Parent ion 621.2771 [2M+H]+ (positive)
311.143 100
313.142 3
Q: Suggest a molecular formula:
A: C15H22N2O3S
Q: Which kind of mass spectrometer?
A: Bruker timsTOF Pro 2
Q: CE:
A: 20 eV
Q: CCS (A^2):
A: 236.0
